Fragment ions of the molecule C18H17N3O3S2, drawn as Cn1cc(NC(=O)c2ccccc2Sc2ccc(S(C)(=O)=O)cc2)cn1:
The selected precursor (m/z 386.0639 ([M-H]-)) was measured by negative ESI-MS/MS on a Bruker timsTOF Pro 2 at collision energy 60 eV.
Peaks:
{92.0268, 56} <C4H2N3->
{102.0344, 123} <C7H4N->
{108.0209, 56} <C4H2N3O->
{118.0299, 186} <C7H4NO->
{143.0617, 561}
{155.0182, 77} <C7H7O2S->
{155.9889, 72}
{156.0562, 178} <C9H6N3->
{159.0564, 275}
{165.9969, 67}
{171.0810, 999}
{172.0520, 299}
{186.0672, 73} <C10H8N3O->
{187.0751, 354}
{207.0238, 201}
{235.0425, 155}
Collision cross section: 189.5
